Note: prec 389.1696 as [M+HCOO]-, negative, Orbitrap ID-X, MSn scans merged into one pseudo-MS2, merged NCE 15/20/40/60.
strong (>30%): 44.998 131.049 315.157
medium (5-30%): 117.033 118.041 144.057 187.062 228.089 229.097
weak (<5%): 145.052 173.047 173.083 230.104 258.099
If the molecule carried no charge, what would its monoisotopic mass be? 344.1709
Formulas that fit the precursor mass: C13H29ClN2O6 (0.0 ppm), C15H20N8O2 (+1.4 ppm), C14H24F4N2O3 (-2.6 ppm); 24 CHNOPSFCl formulas within 5 ppm
Which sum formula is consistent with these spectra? C15H20N8O2
Annotated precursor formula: C16H21N8O4-
Fragment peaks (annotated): 230.104 C11H12N5O-; 228.089 C11H10N5O-
Functional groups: amide; tertiary amine; pyridine; piperazine
Give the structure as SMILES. CN(C)CC(=O)N1CCN(C(=O)c2ccc(-n3cnnn3)cn2)CC1
